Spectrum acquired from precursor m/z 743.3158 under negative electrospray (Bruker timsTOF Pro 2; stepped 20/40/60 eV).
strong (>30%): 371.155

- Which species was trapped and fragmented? [2M-H]-
- Which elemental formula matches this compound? C19H24N4O2S
- Major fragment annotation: 371.155 C19H23N4O2S-
